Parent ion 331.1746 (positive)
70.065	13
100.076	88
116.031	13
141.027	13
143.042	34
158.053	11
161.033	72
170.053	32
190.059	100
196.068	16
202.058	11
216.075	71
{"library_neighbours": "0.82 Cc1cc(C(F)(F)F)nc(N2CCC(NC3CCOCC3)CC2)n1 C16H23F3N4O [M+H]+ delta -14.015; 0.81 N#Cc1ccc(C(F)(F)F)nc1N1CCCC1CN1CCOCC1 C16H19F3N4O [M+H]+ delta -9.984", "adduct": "[M+H]+", "neutral_mass": "330.1667", "candidate_formulas": "C10H19FN10O2 (-1.0 ppm), C11H27ClN4O5 (+1.0 ppm), C15H21F3N4O (+1.7 ppm), C9H26N6O5S (-3.7 ppm); 42 CHNOPSFCl formulas within 10 ppm", "formula": "C15H21F3N4O", "fragments": "216.075 C9H9F3N3+, 202.058 C8H7F3N3+, 196.068 C9H8F2N3+, 190.059 C7H7F3N3+, 170.053 C7H6F2N3+, 161.033 C6H4F3N2+, 100.076 C5H10NO+, 70.065 C4H8N+", "diagnostic_ions": "100.076 = methylene-morpholinium, 70.065 = pyrrolinium (proline/pyrrolidine immonium)", "smiles": "Cc1cc(C(F)(F)F)nc(N2CCC(CN3CCOCC3)C2)n1", "instrument": "Bruker timsTOF Pro 2", "collision_energy": "60 eV", "ccs": "167.7"}
